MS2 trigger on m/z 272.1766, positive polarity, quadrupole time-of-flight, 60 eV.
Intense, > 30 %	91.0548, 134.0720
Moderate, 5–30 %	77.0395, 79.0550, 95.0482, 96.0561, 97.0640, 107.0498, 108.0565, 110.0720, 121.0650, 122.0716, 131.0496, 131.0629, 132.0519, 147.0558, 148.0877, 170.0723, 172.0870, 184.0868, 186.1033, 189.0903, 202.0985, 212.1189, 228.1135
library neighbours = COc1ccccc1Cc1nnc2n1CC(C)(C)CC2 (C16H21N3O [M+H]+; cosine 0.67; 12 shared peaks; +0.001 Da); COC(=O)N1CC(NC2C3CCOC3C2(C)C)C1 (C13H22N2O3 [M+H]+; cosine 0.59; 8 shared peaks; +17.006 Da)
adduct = [M+H]+
neutral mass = 271.1685
formula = C16H21N3O
fragments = 228.1135 C13H14N3O+; 172.0870 C10H10N3+; 134.0720 C7H8N3+; 108.0565 C5H6N3+; 107.0498 C7H7O+; 95.0482 C6H7O+; 91.0548 C7H7+; 77.0395 C6H5+
smiles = COc1ccccc1Cc1nnc2n1CCCCCC2
